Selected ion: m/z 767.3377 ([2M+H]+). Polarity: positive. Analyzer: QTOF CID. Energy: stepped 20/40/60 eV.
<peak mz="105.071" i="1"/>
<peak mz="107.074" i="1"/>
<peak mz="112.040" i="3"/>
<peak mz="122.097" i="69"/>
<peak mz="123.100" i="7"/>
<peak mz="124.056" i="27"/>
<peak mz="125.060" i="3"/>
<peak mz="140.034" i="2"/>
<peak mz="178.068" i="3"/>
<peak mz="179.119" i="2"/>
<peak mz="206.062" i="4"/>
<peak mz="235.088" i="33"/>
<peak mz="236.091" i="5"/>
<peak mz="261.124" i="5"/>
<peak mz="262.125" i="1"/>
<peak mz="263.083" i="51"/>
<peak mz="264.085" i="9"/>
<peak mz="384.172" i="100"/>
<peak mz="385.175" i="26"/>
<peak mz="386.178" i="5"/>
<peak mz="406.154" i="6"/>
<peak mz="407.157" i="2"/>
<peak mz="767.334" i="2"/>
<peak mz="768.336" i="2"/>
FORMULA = C21H22FN3O3
GROUPS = amide; lactam; benzene ring; aryl fluoride
SMILES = Cc1cccc(NC(=O)CNC(=O)C2CC(=O)N(c3ccccc3F)C2)c1C
